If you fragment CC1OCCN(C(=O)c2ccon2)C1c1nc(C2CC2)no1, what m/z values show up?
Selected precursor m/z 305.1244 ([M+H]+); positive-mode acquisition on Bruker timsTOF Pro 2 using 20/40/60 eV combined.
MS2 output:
over 30%: [96.0082,195.0771]
5 to 30%: [84.0445,98.0603,99.0681,126.0555,305.1244]
up to 5%: [153.0665]
CCS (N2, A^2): 165.7
